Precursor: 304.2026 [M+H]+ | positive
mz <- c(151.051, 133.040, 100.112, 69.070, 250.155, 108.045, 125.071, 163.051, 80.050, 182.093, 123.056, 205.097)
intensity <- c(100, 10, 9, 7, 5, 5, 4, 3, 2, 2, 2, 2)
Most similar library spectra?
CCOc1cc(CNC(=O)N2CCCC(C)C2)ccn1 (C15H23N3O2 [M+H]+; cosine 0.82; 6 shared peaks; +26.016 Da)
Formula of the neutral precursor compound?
C17H25N3O2
Which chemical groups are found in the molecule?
urea; pyridine
Molecular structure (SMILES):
CN(CC1CCC1)C(=O)NCc1ccnc(OCC2CC2)c1
MS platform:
Bruker timsTOF Pro 2
CE:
40 eV
Collision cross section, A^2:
178.7
